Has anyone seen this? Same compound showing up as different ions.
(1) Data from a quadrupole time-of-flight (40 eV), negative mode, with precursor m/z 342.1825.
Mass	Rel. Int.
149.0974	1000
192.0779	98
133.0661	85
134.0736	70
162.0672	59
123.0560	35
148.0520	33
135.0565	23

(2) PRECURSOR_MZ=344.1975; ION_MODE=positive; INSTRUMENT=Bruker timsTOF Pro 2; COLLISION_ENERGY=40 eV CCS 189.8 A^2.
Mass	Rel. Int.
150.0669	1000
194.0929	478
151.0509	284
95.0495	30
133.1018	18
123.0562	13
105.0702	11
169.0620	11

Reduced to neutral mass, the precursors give 343.1898 from 342.1825 as [M-H]-; 343.1902 from 344.1975 as [M+H]+.
Best-fit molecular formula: C19H25N3O3. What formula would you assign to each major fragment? from the [M+H]+ precursor, 194.0929 C9H12N3O2+; 151.0509 C7H7N2O2+; 150.0669 C7H8N3O+; 95.0495 C6H7O+. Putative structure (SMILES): Cc1n[nH]c(=O)c(C(=O)NCCOc2cccc(C(C)(C)C)c2)c1C.
